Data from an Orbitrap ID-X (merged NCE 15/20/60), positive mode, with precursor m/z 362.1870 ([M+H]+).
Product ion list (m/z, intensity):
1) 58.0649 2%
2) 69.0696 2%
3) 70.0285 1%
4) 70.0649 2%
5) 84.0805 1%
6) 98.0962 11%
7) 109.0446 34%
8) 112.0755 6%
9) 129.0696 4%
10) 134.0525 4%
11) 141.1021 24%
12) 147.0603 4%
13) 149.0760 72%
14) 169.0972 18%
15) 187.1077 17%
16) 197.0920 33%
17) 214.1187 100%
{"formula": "C19H24FN3O3", "smiles": "CCC1(CC)NC(=O)N(CC(=O)NC2CCCc3ccc(F)cc32)C1=O"}
